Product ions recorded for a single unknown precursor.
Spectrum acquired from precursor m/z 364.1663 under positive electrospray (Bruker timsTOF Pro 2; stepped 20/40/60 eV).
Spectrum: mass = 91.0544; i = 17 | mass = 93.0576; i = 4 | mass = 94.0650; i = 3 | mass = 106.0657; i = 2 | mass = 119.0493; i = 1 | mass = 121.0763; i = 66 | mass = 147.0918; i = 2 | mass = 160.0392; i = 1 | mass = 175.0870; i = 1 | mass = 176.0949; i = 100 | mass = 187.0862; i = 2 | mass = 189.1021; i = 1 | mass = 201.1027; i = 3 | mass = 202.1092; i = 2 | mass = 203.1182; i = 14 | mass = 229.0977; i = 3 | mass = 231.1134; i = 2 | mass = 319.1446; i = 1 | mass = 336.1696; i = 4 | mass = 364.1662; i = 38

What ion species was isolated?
[M+H]+
What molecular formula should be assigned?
C21H21N3O3
SMILES:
C1CC(=O)N(c2ccc(NC3CC(=O)N(Cc4ccccc4)C3=O)cc2)C1
